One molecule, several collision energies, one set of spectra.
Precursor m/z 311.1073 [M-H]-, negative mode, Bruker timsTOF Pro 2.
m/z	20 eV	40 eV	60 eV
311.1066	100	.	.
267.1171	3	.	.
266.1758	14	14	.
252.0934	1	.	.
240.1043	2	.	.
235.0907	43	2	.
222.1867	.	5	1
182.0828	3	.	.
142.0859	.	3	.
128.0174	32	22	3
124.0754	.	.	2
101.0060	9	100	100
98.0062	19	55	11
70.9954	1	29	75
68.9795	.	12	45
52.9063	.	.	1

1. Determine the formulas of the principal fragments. 235.0907 C12H15N2OS-; 128.0174 C5H6NOS-; 98.0062 C4H4NS-; 68.9795 C3HS-
2. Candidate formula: C14H20N2O4S
3. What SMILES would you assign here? COCc1ncsc1C(=O)NC1(C(=O)O)CCCCCC1
